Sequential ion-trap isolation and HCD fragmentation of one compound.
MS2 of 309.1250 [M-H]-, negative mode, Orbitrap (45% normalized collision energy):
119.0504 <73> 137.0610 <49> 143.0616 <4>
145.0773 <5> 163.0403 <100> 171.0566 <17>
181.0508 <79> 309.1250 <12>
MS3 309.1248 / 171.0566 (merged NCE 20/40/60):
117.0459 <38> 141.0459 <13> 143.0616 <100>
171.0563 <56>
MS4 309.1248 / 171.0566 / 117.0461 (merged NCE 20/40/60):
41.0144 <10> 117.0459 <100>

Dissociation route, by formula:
C18H17N2O3-, minus C8H10O2 gives C10H7N2O-, minus C3H2O gives C7H5N2-
Q: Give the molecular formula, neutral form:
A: C18H18N2O3
Q: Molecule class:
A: Organic oxygen compounds / Organooxygen compounds
Q: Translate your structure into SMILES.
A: CCc1cc(C(=O)Cc2nc3ccccc3n2C)c(O)cc1O
